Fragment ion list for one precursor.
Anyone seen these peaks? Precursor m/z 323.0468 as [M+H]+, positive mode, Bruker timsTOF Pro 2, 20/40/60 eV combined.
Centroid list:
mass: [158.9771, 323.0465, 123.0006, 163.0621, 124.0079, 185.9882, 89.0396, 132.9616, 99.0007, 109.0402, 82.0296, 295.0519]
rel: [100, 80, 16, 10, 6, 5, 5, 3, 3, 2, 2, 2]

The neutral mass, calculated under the [M+H]+ assumption, is 323.0468 - 1.0073 = 322.0395 Da.
101 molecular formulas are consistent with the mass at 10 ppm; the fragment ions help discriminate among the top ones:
C9H9ClF2N6O3 +0.8 ppm, 100%
C11H13Cl2FN4O2 -1.4 ppm, 100%
C11H15ClN2O5S +1.6 ppm, 100%
C14H12Cl2N4O +2.2 ppm, 100%
C9H14N4O5S2 -3.2 ppm, 100%
Both C14H12Cl2N4O and C9H14N4O5S2 account for the product ions equally. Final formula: C14H12Cl2N4O (+2.2 ppm, RDBE 10).
Can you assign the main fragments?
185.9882 C8H6Cl2N+, loss of C6H7N3O
163.0621 C7H7N4O+, loss of C7H6Cl2
158.9771 C7H5Cl2+, loss of C7H8N4O
124.0079 C7H5Cl+, loss of C7H8ClN4O
123.0006 C7H4Cl+, loss of C7H9ClN4O
89.0396 C7H5+, loss of C7H8Cl2N4O
The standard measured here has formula C14H12Cl2N4O and structure Cc1noc2ncnc(N(C)Cc3cccc(Cl)c3Cl)c12.
